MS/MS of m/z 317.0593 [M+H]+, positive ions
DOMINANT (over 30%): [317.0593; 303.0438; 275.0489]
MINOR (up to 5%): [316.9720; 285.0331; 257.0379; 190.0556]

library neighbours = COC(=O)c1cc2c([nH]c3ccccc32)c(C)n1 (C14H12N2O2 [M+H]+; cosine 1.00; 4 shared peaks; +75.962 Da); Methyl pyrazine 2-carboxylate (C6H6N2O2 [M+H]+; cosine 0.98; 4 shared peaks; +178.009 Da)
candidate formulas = C9H11F3N2O7 (+0.6 ppm), C15H12N2O4S (+0.8 ppm), C13H14F2N2OS2 (+1.5 ppm), C18H8F4O (+2.8 ppm), C8H9F5N6S (-3.0 ppm); 43 CHNOPSFCl formulas within 5 ppm
formula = C15H12N2O4S
groups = ester; methoxy; benzene ring; pyridine
smiles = COC(=O)c1ccc2c(ccn2S(=O)(=O)c2ccccc2)n1
instrument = Orbitrap ID-X
collision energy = NCE 20
